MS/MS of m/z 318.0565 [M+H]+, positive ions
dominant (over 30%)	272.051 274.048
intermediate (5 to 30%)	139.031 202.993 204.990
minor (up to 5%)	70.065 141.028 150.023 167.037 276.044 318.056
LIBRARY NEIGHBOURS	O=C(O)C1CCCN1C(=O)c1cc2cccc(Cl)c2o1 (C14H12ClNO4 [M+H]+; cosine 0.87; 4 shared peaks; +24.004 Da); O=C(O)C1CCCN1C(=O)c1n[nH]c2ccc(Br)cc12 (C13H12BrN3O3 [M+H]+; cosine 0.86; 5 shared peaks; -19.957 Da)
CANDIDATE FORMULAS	C13H16ClNO4S (+1.2 ppm), C17H10F3NS (+2.0 ppm), C9H6F3N7O3 (+2.5 ppm), C10H15F3NO3PS (+9.4 ppm); 73 CHNOPSFCl formulas within 10 ppm
FORMULA	C13H16ClNO4S
FRAGMENTS	272.051 C12H15ClNO2S+, 202.993 C8H8ClO2S+, 139.031 C8H8Cl+
NEUTRAL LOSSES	CH2O2 (formic acid (or H2O + CO)) to 272.051
DIAGNOSTIC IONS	70.065 = pyrrolinium (proline/pyrrolidine immonium)
SMILES	Cc1cc(S(=O)(=O)N2CCCC2C(=O)O)c(C)cc1Cl
INSTRUMENT	Bruker timsTOF Pro 2
COLLISION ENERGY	20 eV
CCS	164.5
